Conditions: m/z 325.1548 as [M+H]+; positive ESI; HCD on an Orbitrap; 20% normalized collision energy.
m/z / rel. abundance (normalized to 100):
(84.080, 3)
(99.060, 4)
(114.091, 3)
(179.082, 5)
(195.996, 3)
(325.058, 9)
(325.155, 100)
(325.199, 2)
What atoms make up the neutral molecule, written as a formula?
C19H20N2O3
Structure, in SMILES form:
COc1ccc2c(c1OC)C(C)=NC(Cc1ccccc1)C(=O)N2
